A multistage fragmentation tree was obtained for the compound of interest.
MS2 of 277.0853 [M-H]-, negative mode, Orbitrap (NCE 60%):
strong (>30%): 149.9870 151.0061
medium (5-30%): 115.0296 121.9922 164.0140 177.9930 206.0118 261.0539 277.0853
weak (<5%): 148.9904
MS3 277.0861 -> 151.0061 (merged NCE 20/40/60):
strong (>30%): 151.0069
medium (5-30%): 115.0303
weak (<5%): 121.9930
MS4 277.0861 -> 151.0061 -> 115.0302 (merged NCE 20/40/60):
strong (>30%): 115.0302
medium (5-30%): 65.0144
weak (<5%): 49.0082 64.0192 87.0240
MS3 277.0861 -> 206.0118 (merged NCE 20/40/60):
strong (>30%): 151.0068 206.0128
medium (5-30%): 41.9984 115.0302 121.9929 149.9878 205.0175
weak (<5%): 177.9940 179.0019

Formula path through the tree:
C13H14ClN4O- -(C6H10N2O)-> C7H4ClN2- -(ClH)-> C7H3N2-
C13H14ClN4O- -(C4H9N)-> C9H5ClN3O-
- Formula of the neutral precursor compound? C13H15ClN4O
- Write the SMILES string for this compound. CN1CCN(C(=O)c2n[nH]c3ccc(Cl)cc23)CC1
